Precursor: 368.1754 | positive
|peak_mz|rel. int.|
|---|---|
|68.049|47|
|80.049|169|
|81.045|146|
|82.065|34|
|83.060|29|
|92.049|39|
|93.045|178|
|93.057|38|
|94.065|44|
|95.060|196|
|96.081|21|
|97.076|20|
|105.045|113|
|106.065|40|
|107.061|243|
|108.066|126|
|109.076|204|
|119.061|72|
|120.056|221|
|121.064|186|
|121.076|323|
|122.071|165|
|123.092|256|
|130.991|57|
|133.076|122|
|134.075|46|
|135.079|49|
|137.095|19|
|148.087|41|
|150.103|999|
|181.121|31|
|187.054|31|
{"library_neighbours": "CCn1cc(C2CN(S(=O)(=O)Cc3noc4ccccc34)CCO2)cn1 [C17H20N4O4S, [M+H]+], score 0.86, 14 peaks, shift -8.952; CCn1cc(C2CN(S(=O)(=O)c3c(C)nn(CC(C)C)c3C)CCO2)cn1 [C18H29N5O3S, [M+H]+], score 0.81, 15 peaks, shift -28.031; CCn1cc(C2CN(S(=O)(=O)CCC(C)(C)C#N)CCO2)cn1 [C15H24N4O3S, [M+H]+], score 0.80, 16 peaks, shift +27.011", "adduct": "[M+H]+", "candidate_formulas": "C16H25N5O3S (+0.9 ppm), C15H29NO7S (+4.5 ppm), C13H24ClF2N7O (-4.8 ppm), C16H30FNO3S2 (+8.2 ppm); 58 CHNOPSFCl formulas within 10 ppm", "formula": "C16H25N5O3S", "smiles": "CCn1cc(C2CN(S(=O)(=O)c3cn(CC(C)C)cn3)CCO2)cn1", "instrument": "Bruker timsTOF Pro 2", "collision_energy": "60 eV", "ccs": "187.5"}
